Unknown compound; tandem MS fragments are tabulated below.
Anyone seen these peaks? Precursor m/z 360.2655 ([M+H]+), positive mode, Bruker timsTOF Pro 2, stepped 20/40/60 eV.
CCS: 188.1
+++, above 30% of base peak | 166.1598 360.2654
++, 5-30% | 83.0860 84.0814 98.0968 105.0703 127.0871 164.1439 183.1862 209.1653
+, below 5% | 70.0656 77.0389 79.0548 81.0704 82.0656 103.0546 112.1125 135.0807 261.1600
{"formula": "C21H33N3O2", "smiles": "C1CN(CC2CCCC2)CCC1NC(=O)NCc1cccc(COC)c1"}
